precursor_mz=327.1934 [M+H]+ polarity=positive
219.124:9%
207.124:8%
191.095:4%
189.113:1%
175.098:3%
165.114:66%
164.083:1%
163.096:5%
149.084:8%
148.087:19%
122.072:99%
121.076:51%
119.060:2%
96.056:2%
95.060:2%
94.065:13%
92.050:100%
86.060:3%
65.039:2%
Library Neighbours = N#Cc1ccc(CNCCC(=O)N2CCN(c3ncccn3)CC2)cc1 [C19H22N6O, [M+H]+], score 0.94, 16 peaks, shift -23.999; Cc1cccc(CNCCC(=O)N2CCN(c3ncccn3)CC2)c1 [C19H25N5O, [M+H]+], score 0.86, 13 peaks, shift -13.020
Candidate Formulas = C14H31O6P (+0.9 ppm), C17H22N6O (+1.9 ppm), C22H24F2 (+4.6 ppm), C12H28FN4O3P (-6.7 ppm); 33 CHNOPSFCl formulas within 10 ppm
Formula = C17H22N6O
Fragments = 165.114 C8H13N4+; 122.072 C6H8N3+; 92.050 C6H6N+
Smiles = O=C(CCNCc1cccnc1)N1CCN(c2ncccn2)CC1
Name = 3-{[(pyridin-3-yl)methyl]amino}-1-[4-(pyrimidin-2-yl)piperazin-1-yl]propan-1-one
Instrument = Bruker timsTOF Pro 2
Collision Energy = 40 eV
Ccs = 183.6
